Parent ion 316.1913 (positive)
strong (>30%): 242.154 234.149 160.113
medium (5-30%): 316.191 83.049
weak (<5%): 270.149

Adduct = [M+H]+
Neutral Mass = 315.1834
Candidate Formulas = C19H25NO3 (+1.8 ppm), C13H26N5O2P (+5.1 ppm), C13H27F2NO5 (-5.4 ppm), C12H22FN7O2 (+6.7 ppm); 18 CHNOPSFCl formulas within 10 ppm
Formula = C19H25NO3
Precursor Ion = C19H26NO3+
Neutral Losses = C2H6O (ethanol) to 270.149
Smiles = CCOC(=O)C1(Cc2ccccc2)CCCN1C(=O)C1CC1C
Name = ethyl 2-benzyl-1-(2-methylcyclopropanecarbonyl)pyrrolidine-2-carboxylate
Instrument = Bruker timsTOF Pro 2
Collision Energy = 20 eV
Ccs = 170.6
